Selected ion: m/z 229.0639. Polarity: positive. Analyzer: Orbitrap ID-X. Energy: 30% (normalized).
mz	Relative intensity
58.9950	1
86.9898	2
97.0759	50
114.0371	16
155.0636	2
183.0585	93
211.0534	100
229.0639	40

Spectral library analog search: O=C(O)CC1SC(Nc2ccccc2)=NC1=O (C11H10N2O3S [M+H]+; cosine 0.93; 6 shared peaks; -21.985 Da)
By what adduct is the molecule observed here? [M+H]+
Identify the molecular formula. C9H12N2O3S
What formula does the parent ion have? C9H13N2O3S+
Give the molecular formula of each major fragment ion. 211.0534 C9H11N2O2S+; 183.0585 C8H11N2OS+; 97.0759 C5H9N2+
Proposed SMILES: O=C(O)CC1SC(N2CCCC2)=NC1=O
